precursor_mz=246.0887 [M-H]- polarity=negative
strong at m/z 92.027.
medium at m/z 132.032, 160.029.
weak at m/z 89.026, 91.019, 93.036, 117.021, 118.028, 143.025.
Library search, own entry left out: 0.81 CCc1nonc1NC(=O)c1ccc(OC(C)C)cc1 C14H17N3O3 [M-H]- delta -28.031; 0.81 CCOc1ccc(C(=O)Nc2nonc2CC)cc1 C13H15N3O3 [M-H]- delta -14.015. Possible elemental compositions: C12H13N3O3 (+1.2 ppm), C7H16F3N3OS (-2.6 ppm), C9H14FN3O4 (-3.5 ppm), C7H14ClN7O (+4.6 ppm); 14 CHNOPSFCl formulas within 10 ppm. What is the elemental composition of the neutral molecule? C12H13N3O3. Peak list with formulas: 118.028 C7H4NO-; 117.021 C7H3NO-; 91.019 C6H3O-. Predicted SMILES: CCOc1cccc(C(=O)Nc2nonc2C)c1. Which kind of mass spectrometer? Bruker timsTOF Pro 2. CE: 60 eV. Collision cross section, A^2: 159.4.
